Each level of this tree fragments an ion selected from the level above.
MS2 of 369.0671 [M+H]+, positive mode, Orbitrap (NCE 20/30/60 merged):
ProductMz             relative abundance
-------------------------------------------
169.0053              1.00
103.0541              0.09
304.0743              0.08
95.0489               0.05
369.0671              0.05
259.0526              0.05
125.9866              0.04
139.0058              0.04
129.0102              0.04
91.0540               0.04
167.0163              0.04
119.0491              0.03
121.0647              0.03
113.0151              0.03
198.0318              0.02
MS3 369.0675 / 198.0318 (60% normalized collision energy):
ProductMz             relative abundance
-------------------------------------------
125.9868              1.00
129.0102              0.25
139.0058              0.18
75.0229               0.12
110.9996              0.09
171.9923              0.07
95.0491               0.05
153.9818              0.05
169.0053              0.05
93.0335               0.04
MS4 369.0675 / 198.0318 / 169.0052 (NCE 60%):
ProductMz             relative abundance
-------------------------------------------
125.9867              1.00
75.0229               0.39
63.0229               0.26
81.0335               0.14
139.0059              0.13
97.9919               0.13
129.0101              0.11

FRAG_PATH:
C16H18ClN2O4S+, minus C7H9NO2S gives C9H9ClNO2+, minus CH3N gives C8H6ClO2+
1. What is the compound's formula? C16H17ClN2O4S
2. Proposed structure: O(C)c1ccc(Cl)cc1C(=O)NCCc1ccc(S(N)(=O)=O)cc1
